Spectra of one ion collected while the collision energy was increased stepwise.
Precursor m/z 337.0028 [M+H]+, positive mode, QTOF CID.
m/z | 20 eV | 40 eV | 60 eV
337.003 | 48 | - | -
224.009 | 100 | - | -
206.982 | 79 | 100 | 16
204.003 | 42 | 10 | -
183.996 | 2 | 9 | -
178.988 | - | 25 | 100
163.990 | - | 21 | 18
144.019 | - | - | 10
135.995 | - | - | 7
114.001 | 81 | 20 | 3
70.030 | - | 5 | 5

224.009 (C8H6ClF3NO+) dominates at low energy and 178.988 (C7H3ClF3+) at high energy.
Fragments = 224.009 C8H6ClF3NO+; 204.003 C8H5ClF2NO+; 178.988 C7H3ClF3+; 163.990 C8H3ClNO+; 114.001 C4H4NOS+
Formula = C12H8ClF3N2O2S
Smiles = s1cc(CNC(=O)c2ccc(Cl)cc2C(F)(F)F)[nH]c1=O
